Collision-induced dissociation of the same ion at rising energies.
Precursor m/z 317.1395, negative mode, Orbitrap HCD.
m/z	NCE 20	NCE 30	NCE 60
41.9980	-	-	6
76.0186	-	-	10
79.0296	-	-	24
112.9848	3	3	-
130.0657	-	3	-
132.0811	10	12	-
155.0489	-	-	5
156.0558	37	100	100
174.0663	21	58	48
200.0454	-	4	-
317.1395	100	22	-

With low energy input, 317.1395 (C19H17N4O-) is the prominent product ion; with high energy input, 156.0558 (C9H6N3-) is.
Which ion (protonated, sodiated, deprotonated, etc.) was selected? [M-H]-. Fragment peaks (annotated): 156.0558 C9H6N3-; 132.0811 C9H10N-; 79.0296 C4H3N2-; 76.0186 C5H2N-. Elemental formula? C19H18N4O. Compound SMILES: Cc1ccc(CNC(=O)c2ccc(-c3cncnc3)nc2)cc1C. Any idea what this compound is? N-[(3,4-DIMETHYLPHENYL)METHYL]-6-(PYRIMIDIN-5-YL)PYRIDINE-3-CARBOXAMIDE.
